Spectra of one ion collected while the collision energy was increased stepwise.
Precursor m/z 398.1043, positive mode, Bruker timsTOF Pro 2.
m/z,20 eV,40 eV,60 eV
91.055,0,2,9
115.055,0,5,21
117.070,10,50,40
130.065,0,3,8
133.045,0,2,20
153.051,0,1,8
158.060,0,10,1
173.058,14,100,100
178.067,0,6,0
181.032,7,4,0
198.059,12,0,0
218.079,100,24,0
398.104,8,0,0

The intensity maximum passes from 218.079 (C10H11F3NO+) at low energy to 173.058 (C9H8F3+) at high energy.
Question: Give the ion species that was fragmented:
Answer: [M+H]+
Question: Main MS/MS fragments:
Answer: 218.079 C10H11F3NO+, 198.059 C9H12NO2S+, 173.058 C9H8F3+, 158.060 C10H8NO+, 133.045 C9H6F+, 117.070 C9H9+, 115.055 C9H7+
Question: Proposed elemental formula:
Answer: C19H18F3NO3S
Question: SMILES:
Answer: O=C(Cc1cccc(CC(F)(F)F)c1)NC1CS(=O)(=O)Cc2ccccc21
